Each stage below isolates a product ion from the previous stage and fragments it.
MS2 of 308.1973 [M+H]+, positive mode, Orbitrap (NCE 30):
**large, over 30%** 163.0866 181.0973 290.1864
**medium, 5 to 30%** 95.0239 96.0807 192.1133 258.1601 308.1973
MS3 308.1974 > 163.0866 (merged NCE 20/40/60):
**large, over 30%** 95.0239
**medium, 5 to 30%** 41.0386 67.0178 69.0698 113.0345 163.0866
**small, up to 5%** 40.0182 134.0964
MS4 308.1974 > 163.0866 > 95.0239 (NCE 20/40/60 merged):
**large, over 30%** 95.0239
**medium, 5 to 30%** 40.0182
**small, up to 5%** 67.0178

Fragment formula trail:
C16H26N3O3+ -(C7H15NO2)-> C9H11N2O+ -(C5H8)-> C4H3N2O+
{"formula": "C16H25N3O3", "smiles": "COCC1(O)CCN(C(=O)c2ccn(C3CCCC3)n2)CC1"}
